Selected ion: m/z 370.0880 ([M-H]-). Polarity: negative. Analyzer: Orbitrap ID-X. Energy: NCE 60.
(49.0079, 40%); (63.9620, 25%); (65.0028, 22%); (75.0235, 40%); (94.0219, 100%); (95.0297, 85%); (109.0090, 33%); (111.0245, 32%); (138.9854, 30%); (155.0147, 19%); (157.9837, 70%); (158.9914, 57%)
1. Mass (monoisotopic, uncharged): 371.0951
2. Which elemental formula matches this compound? C15H18FN3O5S
3. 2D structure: O=S(=O)(Nc1c(C)nn(CCOC)c1C)c1ccc(C(=O)O)c(F)c1
